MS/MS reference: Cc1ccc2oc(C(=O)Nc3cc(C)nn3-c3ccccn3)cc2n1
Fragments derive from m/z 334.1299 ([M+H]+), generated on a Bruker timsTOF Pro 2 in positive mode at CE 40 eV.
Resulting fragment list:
strong (>30%): 134.0612 [C8H8NO+] 160.0402 [C9H6NO2+] 201.0777 [C10H9N4O+]
medium (5-30%): 104.0502 [C7H6N+] 239.0931 [C13H11N4O+] 316.1198 [C18H14N5O+]
weak (<5%): 77.0397 78.0344 [C5H4N+] 106.0657 [C7H8N+] 158.0723 [C9H8N3+] 182.0647
CCS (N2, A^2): 184.3
